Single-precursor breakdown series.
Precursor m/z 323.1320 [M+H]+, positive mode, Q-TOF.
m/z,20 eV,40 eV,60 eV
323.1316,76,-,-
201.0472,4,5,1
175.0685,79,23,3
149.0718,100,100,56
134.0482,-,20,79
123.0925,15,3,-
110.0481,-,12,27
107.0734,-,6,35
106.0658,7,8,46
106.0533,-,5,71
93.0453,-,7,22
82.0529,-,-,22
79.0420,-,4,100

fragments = 175.0685 C7H9F2N2O+, 93.0453 C5H5N2+, 82.0529 C4H6N2+
formula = C15H16F2N4O2
smiles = CC(NC(=O)Nc1cccc(OCC(F)F)n1)c1ccncc1
